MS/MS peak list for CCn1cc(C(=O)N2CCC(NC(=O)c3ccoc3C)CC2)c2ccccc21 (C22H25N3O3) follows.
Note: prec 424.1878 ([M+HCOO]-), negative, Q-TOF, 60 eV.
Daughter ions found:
81.0342:100[C5H5O-] 123.0336:16[C6H5NO2-] 124.0393:87[C6H6NO2-] 136.0770:30[C8H10NO-] 378.1846:8[C22H24N3O3-]
